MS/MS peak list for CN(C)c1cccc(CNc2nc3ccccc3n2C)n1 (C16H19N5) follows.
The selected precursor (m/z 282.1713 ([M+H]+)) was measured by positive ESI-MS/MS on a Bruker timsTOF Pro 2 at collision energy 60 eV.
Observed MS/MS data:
65.0395|4; 77.0391|24 = C6H5+; 78.0344|4 = C5H4N+; 79.0548|10; 80.0500|11 = C5H6N+; 91.0421|14 = C6H5N+; 92.0497|13 = C6H6N+; 93.0577|13 = C6H7N+; 94.0657|100 = C6H8N+; 106.0656|38 = C7H8N+; 119.0608|17 = C7H7N2+; 120.0685|26 = C7H8N2+; 129.0451|5 = C8H5N2+; 135.0921|4 = C8H11N2+; 136.0999|8 = C8H12N2+; 146.0716|15 = C8H8N3+
CCS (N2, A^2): 165.1
